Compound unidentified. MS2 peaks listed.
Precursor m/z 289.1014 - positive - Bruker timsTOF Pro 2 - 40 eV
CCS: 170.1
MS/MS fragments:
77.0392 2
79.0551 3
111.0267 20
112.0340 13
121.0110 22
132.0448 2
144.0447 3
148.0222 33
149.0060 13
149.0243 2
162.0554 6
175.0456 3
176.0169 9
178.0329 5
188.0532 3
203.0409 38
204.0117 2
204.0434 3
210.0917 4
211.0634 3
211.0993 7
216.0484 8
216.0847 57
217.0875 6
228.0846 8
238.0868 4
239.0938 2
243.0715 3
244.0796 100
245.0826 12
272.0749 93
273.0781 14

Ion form [M+H]+; neutral M computed as 289.1014 - 1.0073 = 288.0941.
Within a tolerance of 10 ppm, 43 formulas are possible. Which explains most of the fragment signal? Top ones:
C7H18ClFN6OS +2.0 ppm, 61%
C9H15F3N2O5 +2.8 ppm, 75%
C15H16N2O2S +3.0 ppm, 89%
C7H20N4O4S2 +5.3 ppm, 45%
C8H13FN8OS +8.4 ppm, 48%
C15H16N2O2S explains the most fragment signal, so it is taken as the formula (+3.0 ppm, 9 rings plus double bonds).
With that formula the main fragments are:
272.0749 C15H14NO2S+, loss of ammonia (H3N)
244.0796 C14H14NOS+, loss of formamide (or NH3 + CO) (CH3NO)
228.0846 C14H14NS+, loss of CH3NO2
216.0847 C13H14NS+, loss of C2H3NO2
216.0484 C12H10NOS+, loss of C3H7NO
203.0409 C11H9NOS+, loss of C4H8NO
176.0169 C9H6NOS+, loss of C6H11NO
148.0222 C8H6NS+, loss of C7H11NO2
121.0110 C7H5S+, loss of C8H12N2O2
These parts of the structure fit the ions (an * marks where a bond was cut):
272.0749 *C(=O)c1cc(-c2csc(C3CCCC3)n2)ccc1O
244.0796 *c1cc(-c2csc(C3CCCC3)n2)ccc1O
228.0846 *c1ccc(-c2csc(C3CCCC3)n2)cc1*
176.0169 *c1nc(-c2ccc(O)c(*)c2)cs1
Name: 5-(2-cyclopentyl-1,3-thiazol-4-yl)-2-hydroxybenzamide; Formula: C15H16N2O2S; SMILES: NC(=O)c1cc(-c2csc(C3CCCC3)n2)ccc1O
